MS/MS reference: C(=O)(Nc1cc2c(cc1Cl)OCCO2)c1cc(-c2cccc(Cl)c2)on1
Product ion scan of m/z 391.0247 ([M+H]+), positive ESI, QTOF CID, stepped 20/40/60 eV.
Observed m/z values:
x 111.0003; relInt 270 | x 128.9984; relInt 179 | x 138.9957; relInt 693 | x 150.0116; relInt 182 |
x 180.0219; relInt 89 | x 184.0169; relInt 179 | x 185.0245; relInt 377 | x 206.0011; relInt 754 |
x 212.0117; relInt 137 | x 217.0611; relInt 79 | x 224.0115; relInt 77 | x 271.0277; relInt 83 |
x 300.0338; relInt 71 | x 327.0534; relInt 200 | x 328.0604; relInt 145 | x 336.0191; relInt 85 |
x 355.0494; relInt 69 | x 356.0571; relInt 1000 | x 373.0150; relInt 246 | x 391.0257; relInt 958
CCS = 192.2
